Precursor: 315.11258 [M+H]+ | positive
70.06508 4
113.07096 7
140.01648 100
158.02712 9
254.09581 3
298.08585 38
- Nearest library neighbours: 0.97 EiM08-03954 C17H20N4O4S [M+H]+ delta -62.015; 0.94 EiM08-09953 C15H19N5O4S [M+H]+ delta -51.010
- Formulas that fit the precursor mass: C12H18N4O4S (+1.4 ppm), C13H19F4O2P (-1.8 ppm), C15H15ClN6 (+2.0 ppm), C10H23N2O5PS (-3.9 ppm); 29 CHNOPSFCl formulas within 5 ppm
- what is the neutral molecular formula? C12H18N4O4S
- Major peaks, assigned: 298.08585 C12H16N3O4S+, 254.09581 C11H16N3O2S+, 140.01648 C6H6NOS+, 113.07096 C5H9N2O+, 70.06508 C4H8N+
- Substructures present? carboxylic acid; amide; urea; thiazole
- Which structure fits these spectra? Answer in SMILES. Cc1nc(C)c(C(=O)NC(CCCNC(N)=O)C(=O)O)s1
- Which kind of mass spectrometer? Orbitrap ID-X
- Energy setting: NCE 20
